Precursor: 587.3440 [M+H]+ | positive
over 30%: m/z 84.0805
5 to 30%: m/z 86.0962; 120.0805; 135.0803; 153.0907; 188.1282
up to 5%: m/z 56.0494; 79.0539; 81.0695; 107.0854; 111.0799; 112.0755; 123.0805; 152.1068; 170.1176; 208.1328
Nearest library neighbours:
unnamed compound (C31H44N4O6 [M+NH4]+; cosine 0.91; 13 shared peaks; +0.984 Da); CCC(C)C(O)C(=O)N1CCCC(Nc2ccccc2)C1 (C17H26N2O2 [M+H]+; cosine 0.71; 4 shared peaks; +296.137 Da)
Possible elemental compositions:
C31H46N4O7 (+0.1 ppm), C34H51ClN2O2S (+1.3 ppm), C26H47ClN8O5 (+1.6 ppm); 138 CHNOPSFCl formulas within 5 ppm
Q: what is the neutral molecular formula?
C31H46N4O7
Parent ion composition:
C31H47N4O7+
Peak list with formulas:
120.0805 C8H10N+; 86.0962 C5H12N+; 84.0805 C5H10N+
Is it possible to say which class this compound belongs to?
Organic acids and derivatives > Carboxylic acids and derivatives > Amino acids, peptides, and analogues
In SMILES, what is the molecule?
N1C(=O)C2CCCCN2C(=O)C(C(C)CC)NC(=O)C(Cc2ccccc2)NC(=O)C1CCCCCC(=O)C(O)CO
Which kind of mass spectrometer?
Orbitrap ID-X
CE:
NCE 60%
